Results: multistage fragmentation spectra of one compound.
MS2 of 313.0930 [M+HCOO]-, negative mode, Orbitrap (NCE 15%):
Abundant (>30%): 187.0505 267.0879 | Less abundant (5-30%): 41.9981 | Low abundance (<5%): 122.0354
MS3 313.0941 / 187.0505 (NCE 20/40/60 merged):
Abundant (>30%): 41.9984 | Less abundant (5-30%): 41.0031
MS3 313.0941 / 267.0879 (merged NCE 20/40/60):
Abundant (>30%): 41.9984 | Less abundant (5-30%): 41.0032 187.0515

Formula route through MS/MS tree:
C15H13N4O4-, minus C5H6N2O2 gives C10H7N2O2-
C15H13N4O4-, minus CH2O2 gives C14H11N4O2-
Candidate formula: C14H12N4O2
Identify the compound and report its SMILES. O=C(NCc1cnc[nH]1)c1cc(-c2ccccc2)no1
